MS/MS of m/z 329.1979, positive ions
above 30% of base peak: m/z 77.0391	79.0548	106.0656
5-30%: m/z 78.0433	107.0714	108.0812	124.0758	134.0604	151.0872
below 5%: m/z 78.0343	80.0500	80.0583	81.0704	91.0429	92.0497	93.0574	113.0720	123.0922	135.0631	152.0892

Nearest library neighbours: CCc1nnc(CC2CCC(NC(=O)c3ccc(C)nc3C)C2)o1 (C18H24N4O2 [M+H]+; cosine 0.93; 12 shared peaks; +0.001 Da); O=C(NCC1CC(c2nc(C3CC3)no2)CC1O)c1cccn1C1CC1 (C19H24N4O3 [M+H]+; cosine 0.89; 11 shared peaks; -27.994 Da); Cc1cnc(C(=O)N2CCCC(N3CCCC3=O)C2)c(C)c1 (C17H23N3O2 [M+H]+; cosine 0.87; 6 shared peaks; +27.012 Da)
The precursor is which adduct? [M+H]+
Which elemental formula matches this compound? C18H24N4O2
Molecular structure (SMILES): CCc1nnc(CC2CCC(NC(=O)c3c(C)cncc3C)C2)o1
MS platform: Bruker timsTOF Pro 2
Energy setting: 60 eV
Collision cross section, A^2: 181.3
